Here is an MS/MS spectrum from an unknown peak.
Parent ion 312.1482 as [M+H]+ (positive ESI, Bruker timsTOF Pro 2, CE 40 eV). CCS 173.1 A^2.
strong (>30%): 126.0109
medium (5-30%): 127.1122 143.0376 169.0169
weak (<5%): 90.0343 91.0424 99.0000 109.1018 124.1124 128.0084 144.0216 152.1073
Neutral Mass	311.1401
Precursor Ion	C15H23ClN3O2+
Formula	C15H22ClN3O2
Rdbe	6
Smiles	C1CCC(CCCNC(=O)NCc2ccc(Cl)cn2)OC1
